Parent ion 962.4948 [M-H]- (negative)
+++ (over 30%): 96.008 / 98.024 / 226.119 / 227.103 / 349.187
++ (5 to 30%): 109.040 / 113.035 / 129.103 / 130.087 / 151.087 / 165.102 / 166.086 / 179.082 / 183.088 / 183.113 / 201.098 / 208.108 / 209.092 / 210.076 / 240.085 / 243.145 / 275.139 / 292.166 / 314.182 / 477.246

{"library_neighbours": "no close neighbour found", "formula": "C43H69N11O14", "fragments": "477.246 C22H33N6O6-; 292.166 C15H22N3O3-; 275.139 C15H19N2O3-; 227.103 C10H15N2O4-; 226.119 C10H16N3O3-; 210.076 C10H12NO4-; 209.092 C10H13N2O3-", "smiles": "CC(C)CC(NC(=O)C(CC(N)=O)NC(=O)C(CC(C)C)NC(=O)C(CC(N)=O)NC(=O)C(C)NC(=O)CNC(=O)C(CO)NC(=O)C(CC(C)C)NC(=O)C(N)Cc1ccc(O)cc1)C(=O)O", "name": "Carcinoembryonic Antigen CEA", "instrument": "Orbitrap ID-X", "collision_energy": "45% (normalized)"}
